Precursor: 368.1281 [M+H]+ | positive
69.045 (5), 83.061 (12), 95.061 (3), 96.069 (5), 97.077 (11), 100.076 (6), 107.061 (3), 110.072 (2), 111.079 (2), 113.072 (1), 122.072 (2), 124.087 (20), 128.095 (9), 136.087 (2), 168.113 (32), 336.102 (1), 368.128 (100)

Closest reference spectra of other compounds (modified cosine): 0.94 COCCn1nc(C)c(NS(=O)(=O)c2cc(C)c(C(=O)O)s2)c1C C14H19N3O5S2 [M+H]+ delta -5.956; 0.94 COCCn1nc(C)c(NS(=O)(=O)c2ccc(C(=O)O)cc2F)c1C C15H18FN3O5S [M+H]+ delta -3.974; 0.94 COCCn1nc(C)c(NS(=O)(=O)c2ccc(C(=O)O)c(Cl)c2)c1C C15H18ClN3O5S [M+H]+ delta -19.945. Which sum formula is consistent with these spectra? C16H21N3O5S. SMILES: COCCn1nc(C)c(NS(=O)(=O)c2ccc(C(=O)O)cc2C)c1C. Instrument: Bruker timsTOF Pro 2. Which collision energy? 20/40/60 eV combined. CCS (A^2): 186.2.
